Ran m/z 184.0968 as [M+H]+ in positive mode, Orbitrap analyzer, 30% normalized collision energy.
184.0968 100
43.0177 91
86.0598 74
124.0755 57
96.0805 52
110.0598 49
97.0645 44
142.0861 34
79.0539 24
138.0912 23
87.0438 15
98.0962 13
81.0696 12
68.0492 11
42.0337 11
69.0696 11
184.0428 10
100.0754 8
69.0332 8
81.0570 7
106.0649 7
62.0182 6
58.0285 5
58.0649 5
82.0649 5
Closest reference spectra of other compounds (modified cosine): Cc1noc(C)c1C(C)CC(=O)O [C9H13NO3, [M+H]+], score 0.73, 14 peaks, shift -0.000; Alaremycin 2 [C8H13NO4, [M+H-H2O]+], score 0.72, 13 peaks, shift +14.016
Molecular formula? C9H13NO3
Annotate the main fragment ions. 142.0861 C7H12NO2+; 138.0912 C8H12NO+; 124.0755 C7H10NO+; 110.0598 C6H8NO+; 98.0962 C6H12N+; 96.0805 C6H10N+; 87.0438 C4H7O2+; 43.0177 C2H3O+
Which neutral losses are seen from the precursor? CH2O2 (formic acid (or H2O + CO)) to 138.0912
What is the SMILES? Cc1noc(C)c1CC(C)C(=O)O
Identity: 3-(dimethyl-1,2-oxazol-4-yl)-2-methylpropanoic acid
